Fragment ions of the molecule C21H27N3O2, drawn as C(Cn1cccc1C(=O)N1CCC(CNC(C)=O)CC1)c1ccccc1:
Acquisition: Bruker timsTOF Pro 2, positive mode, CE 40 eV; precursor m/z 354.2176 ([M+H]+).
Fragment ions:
80.049:8 98.097:3 103.055:14 105.070:58 120.045:4 128.050:3 131.049:50 141.103:4 153.070:4 155.073:2 168.081:18 170.097:56 180.081:25 183.112:4 196.076:5 198.092:100
Ion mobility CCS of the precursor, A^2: 182.7
